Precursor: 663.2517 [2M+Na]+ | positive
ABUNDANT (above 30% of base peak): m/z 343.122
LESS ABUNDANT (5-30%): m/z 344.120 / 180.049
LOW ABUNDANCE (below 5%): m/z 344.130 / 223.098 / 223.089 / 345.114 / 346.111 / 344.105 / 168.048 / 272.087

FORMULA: C15H20N4O2S
GROUPS: amide, tertiary amine, thiophene
SMILES: CCc1nnc(CN2CCCN(C(=O)c3ccsc3)CC2)o1
NAME: 1-[(5-ethyl-1,3,4-oxadiazol-2-yl)methyl]-4-(thiophene-3-carbonyl)-1,4-diazepane
INSTRUMENT: Bruker timsTOF Pro 2
COLLISION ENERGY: 60 eV
CCS: 243.8
